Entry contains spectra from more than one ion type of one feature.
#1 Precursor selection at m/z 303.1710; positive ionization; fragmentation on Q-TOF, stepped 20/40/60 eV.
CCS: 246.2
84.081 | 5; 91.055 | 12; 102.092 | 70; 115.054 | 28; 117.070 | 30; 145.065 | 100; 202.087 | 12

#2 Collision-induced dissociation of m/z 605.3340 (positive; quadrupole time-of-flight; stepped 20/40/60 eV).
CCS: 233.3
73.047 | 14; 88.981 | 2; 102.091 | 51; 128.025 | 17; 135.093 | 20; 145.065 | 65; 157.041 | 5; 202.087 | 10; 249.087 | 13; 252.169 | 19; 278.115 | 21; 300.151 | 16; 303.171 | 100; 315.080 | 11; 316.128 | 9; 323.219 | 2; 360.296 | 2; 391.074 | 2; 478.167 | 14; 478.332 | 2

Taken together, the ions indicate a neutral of 302.1637 from 303.1710 as [M+H]+, 302.1634 from 605.3340 as [2M+H]+.
formula	C17H22N2O3
fragments	from the [2M+H]+ precursor, 303.171 C17H23N2O3+; 202.087 C12H12NO2+; 145.065 C10H9O+; 135.093 C8H11N2+; 102.091 C5H12NO+
smiles	O=C(NCC(=O)N1CCC(CO)C1)c1ccc2c(c1)CCC2
